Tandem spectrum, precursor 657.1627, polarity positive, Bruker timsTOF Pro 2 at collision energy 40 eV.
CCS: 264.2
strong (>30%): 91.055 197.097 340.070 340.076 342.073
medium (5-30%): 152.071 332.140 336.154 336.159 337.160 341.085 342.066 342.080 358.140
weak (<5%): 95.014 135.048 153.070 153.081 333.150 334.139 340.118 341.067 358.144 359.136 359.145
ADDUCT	[2M+Na]+
NEUTRAL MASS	317.0852
FORMULA	C14H20ClNO3S
FRAGMENTS	91.055 C7H7+
SMILES	COc1cc(S(=O)(=O)NC2CCCCCC2)ccc1Cl
